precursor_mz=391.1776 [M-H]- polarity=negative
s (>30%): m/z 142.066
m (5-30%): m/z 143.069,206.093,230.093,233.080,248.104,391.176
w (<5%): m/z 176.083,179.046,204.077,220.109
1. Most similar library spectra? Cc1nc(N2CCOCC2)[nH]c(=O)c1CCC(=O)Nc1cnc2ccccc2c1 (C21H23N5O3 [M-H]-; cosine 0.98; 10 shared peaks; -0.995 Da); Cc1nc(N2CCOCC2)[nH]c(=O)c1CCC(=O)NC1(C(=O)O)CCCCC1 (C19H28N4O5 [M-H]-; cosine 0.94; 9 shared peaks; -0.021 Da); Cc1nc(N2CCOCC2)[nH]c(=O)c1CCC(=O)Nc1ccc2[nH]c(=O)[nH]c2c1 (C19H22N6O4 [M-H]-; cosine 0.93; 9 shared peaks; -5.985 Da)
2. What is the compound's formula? C22H24N4O3
3. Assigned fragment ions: 248.104 C12H14N3O3-, 230.093 C12H12N3O2-, 206.093 C10H12N3O2-, 142.066 C10H8N-
4. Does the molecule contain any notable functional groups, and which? amide; benzene ring; morpholine; pyrimidine
5. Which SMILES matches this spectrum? O=C(CCc1c(C)nc(N2CCOCC2)[nH]c1=O)Nc1cccc2ccccc12
6. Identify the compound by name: 3-[4-methyl-2-(morpholin-4-yl)-6-oxo-1,6-dihydropyrimidin-5-yl]-N-(naphthalen-1-yl)propanamide
7. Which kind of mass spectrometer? Bruker timsTOF Pro 2
8. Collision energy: 40 eV
9. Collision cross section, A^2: 202.1
